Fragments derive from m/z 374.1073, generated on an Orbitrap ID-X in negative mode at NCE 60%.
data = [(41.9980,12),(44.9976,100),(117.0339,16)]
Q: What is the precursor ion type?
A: [M+HCOO]-
Q: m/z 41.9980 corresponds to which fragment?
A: CNO-
Q: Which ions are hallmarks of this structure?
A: 41.9980 = cyanate
Q: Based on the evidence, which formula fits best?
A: C18H19NO3S
Q: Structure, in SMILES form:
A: O=C(NCCC(CCO)c1cccs1)c1cc2ccccc2o1
